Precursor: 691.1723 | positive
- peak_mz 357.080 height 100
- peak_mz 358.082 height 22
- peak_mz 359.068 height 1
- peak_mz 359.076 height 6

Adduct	[2M+Na]+
Formula	C15H15FN4O2S
Instrument	Bruker timsTOF Pro 2
Collision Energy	stepped 20/40/60 eV
Ccs	246.6
